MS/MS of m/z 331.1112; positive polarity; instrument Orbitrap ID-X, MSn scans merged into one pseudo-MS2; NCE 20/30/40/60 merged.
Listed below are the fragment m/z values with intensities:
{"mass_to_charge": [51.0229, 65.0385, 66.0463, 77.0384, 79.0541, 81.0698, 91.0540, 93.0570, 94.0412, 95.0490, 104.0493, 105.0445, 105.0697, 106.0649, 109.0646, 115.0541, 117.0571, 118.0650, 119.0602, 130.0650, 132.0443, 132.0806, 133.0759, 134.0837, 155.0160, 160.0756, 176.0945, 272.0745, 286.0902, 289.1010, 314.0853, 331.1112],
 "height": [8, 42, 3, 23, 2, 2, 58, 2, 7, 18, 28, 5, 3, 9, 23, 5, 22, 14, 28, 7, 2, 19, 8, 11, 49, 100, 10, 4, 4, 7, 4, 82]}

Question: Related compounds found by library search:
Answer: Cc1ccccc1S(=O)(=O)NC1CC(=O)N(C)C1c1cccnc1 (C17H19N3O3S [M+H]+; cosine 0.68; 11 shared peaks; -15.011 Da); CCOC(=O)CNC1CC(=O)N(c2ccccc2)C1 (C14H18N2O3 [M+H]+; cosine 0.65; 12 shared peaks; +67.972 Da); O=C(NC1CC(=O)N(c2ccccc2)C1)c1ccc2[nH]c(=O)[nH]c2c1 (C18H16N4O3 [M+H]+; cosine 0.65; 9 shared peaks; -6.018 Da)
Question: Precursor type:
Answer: [M+H]+
Question: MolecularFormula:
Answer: C17H18N2O3S
Question: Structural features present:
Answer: lactam; sulfonamide; benzene ring
Question: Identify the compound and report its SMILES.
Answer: Cc1ccc(S(=O)(=O)NC2CC(=O)N(c3ccccc3)C2)cc1
